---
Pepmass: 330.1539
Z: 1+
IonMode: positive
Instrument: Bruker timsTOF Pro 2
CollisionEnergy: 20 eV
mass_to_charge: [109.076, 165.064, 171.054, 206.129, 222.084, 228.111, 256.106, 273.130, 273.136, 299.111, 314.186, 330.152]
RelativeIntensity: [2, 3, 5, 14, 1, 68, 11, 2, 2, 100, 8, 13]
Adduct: [M+Na]+
Candidate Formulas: C14H21N5O3 (+0.8 ppm), C9H22ClN9O (+3.6 ppm), C13H25NO7 (+5.1 ppm), C14H24ClF2N3 (+6.5 ppm), C12H18FN9 (-7.3 ppm); 14 CHNOPSFCl formulas within 10 ppm
Formula: C14H21N5O3
Fragments: 299.111 C13H16N4NaO3+, 256.106 C12H15N3NaO2+, 228.111 C11H15N3NaO+, 206.129 C11H16N3O+, 171.054 C8H8N2NaO+
Neutral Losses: CH5N (methylamine) to 299.111
Rdbe: 7
Smiles: CNC(=O)NC(=O)C(C)N(C)CC(=O)Nc1cccc(C)n1
Name: 2-[methyl({1-[(methylcarbamoyl)amino]-1-oxopropan-2-yl})amino]-N-(6-methylpyridin-2-yl)acetamide
